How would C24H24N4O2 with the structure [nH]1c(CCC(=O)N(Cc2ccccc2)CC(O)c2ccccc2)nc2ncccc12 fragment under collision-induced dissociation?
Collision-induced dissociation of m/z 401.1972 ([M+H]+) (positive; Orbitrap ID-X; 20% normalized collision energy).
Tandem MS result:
strong (>30%): 174.0664 [C9H8N3O+] 210.1280 [C15H16N+] 383.1872 [C24H23N4O+]
medium (5-30%): 91.0544 [C7H7+] 192.0773 228.1388 [C15H18NO+] 264.1127 [C16H14N3O+] 401.1973 [C24H25N4O2+]
